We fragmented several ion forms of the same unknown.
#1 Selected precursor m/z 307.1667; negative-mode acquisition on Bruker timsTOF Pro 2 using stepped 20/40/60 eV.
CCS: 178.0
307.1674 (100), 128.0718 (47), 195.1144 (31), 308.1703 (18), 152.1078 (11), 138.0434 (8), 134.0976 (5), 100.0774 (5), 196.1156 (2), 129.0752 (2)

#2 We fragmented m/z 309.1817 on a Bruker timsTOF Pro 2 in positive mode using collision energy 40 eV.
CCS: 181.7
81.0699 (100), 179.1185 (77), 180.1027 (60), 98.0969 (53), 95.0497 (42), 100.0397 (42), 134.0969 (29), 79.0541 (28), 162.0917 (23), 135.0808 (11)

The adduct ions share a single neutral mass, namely 308.1740 from 307.1667 as [M-H]-, 308.1744 from 309.1817 as [M+H]+.
Predicted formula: C16H24N2O4. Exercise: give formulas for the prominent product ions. from the [M-H]- precursor, 195.1144 C10H15N2O2-; 152.1078 C9H14NO-; 138.0434 C6H6N2O2-; 134.0976 C9H12N-; 128.0718 C6H10NO2-. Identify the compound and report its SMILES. CC(C)(C)c1cnc(CCC(=O)NC2CCCC2C(=O)O)o1. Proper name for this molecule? rac-(1R,2S)-2-[3-(5-tert-butyl-1,3-oxazol-2-yl)propanamido]cyclopentane-1-carboxylic acid.
